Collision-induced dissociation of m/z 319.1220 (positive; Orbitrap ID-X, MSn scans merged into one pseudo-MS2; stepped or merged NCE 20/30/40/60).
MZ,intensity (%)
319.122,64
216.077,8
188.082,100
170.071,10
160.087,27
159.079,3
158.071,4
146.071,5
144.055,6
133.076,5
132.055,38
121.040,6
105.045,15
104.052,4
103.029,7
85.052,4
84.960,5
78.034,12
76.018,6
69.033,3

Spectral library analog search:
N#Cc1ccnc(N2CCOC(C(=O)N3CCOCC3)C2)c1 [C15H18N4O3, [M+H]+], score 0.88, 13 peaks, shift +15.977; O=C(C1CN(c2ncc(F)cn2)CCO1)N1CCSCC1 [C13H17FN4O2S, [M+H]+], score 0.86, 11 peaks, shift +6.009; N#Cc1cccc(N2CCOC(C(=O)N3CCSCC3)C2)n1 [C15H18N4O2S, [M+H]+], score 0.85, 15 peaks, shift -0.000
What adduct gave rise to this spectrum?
[M+H]+
So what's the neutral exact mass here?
318.1150
Possible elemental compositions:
C15H18N4O2S (-1.0 ppm), C23H14N2 (-3.1 ppm), C12H25ClFO4P (-5.0 ppm); 28 CHNOPSFCl formulas within 5 ppm
Top-ranked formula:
C15H18N4O2S
Main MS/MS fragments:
188.082 C10H10N3O+; 160.087 C9H10N3+; 132.055 C7H6N3+
Please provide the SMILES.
N#Cc1cccnc1N1CCOC(C(=O)N2CCSCC2)C1
